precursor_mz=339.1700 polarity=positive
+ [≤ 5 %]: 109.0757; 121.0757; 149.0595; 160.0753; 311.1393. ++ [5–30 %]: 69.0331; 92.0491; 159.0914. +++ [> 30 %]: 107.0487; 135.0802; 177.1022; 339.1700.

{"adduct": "[M+H]+", "formula": "C20H22N2O3", "fragments": "177.1022 C10H13N2O+, 159.0914 C10H11N2+, 135.0802 C9H11O+, 107.0487 C7H7O+, 69.0331 C4H5O+", "smiles": "CCOc1ccc(CC(=O)Nc2cccc(N3CCCC3=O)c2)cc1", "instrument": "Orbitrap ID-X", "collision_energy": "stepped or merged NCE 20/45/60"}
